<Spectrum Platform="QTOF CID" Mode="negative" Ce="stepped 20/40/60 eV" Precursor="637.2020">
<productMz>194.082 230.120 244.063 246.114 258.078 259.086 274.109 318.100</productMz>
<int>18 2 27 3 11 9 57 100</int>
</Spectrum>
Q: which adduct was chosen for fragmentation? [2M-H]-
Provide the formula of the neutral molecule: C16H17NO6
PRECURSOR_FORMULA: C32H33N2O12-
What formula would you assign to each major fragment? 318.100 C16H16NO6-; 274.109 C15H16NO4-; 244.063 C13H10NO4-
Write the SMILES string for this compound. COc1cc(C(=O)NCc2ccc(C(=O)O)o2)cc(OC)c1C
